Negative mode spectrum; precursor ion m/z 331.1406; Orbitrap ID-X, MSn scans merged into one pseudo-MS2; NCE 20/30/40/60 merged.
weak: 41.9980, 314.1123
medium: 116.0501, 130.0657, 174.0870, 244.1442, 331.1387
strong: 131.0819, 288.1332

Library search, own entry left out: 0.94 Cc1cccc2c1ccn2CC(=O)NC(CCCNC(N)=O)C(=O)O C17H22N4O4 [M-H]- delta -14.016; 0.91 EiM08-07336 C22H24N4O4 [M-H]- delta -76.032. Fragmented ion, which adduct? [M-H]-. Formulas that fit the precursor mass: C14H22F2N4OS (-1.1 ppm), C16H20N4O4 (-1.7 ppm), C15H28Cl2F2O (-2.0 ppm), C11H23F3N4O2S (-4.5 ppm); 24 CHNOPSFCl formulas within 5 ppm. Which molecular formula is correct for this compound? C16H20N4O4. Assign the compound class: Amino acids, peptides, and analogues. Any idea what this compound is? EiM08-11096. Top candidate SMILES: c1cn(CC(=O)NC(CCCNC(N)=O)C(=O)O)c2ccccc12.
